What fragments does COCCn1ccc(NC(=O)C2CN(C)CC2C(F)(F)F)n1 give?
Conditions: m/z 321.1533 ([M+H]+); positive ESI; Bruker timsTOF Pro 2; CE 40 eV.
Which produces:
mz:
103.037,109.027,110.072,112.056,122.072,130.047,132.063,137.022,142.099,150.053,152.069,154.098,160.058,180.064,232.070,240.095,260.102,278.112,290.112,303.144
RA:
2,5,26,7,3,3,4,14,19,5,100,5,7,27,2,3,17,3,3,11
